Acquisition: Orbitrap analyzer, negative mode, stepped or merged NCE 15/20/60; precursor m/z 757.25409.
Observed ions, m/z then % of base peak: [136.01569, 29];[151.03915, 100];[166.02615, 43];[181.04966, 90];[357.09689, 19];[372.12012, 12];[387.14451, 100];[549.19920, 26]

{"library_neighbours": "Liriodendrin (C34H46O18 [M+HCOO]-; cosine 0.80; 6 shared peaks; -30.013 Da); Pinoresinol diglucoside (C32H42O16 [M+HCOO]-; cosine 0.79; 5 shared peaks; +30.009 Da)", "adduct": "[M+HCOO]-", "formula": "C33H44O17", "fragments": "387.14451 C21H23O7-; 181.04966 C9H9O4-; 151.03915 C8H7O3-", "class": "Lignans, neolignans and related compounds > Lignan glycosides", "smiles": "OC1C(CO)OC(Oc2ccc(C3OCC4C(c5cc(OC)c(OC6OC(CO)C(O)C(O)C6O)c(OC)c5)OCC34)cc2OC)C(O)C1O", "name": "(+)-Medioresinol Di-O-", "reported_from": "Eleutherococcus senticosus"}
